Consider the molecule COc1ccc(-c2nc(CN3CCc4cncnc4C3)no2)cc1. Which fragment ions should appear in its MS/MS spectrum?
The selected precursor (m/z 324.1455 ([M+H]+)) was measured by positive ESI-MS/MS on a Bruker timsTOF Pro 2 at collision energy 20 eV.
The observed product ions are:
strong | 148.0875
medium | 135.0445 191.0819
weak | 324.1451
Ion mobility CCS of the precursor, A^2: 181.6
